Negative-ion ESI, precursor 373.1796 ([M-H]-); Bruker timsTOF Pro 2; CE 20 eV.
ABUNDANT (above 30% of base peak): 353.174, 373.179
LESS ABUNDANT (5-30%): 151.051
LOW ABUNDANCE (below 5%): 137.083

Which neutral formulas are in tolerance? C18H23FN6O2 (+0.6 ppm), C17H33ClF2O2S (+2.9 ppm), C12H25F3N6O4 (-5.5 ppm), C11H28F2N8S2 (+6.0 ppm), C19H28F2O5 (-9.6 ppm); 74 CHNOPSFCl formulas within 10 ppm. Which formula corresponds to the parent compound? C18H23FN6O2. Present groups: amide, pyridine, pyrrolidine, pyrimidine. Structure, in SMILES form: CN(CC1CC(F)CN1c1ccnc(N(C)C)n1)C(=O)c1ncccc1O.
